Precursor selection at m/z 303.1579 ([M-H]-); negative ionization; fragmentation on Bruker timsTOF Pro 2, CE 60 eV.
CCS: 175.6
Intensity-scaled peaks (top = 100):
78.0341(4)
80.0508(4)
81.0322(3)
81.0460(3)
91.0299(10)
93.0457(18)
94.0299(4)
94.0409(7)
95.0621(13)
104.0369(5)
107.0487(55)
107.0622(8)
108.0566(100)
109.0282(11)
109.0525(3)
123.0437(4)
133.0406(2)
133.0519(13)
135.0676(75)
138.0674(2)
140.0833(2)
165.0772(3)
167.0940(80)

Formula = C14H20N6O2
Smiles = [nH]1cc(C2CN(C(=O)Cn3nc(C)cc3C)CC2OC)nn1
